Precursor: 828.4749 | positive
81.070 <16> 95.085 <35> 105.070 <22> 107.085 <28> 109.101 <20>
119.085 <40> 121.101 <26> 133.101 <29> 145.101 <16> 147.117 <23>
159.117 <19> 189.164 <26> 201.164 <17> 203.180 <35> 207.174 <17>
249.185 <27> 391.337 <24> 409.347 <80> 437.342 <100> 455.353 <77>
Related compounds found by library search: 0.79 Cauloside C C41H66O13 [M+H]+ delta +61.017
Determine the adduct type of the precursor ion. [M+NH4]+
Which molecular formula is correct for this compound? C42H66O15
Precursor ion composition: C42H70NO15+
Which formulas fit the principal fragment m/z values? 455.353 C30H47O3+, 437.342 C30H45O2+, 409.347 C29H45O+
Assign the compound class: Prenol lipids / Terpene glycosides
Q: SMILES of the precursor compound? CC1(C)CCC2(C(=O)OC3OC(CO)C(O)C(O)C3O)CCC3(C)C(=CCC4C5(C)CC(O)C(OC6OC(C(=O)O)C(O)C(O)C6O)C(C)(C)C5CCC43C)C2C1
What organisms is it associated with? Galium rivale
Instrument: Orbitrap ID-X
Collision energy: NCE 15/20/60 merged
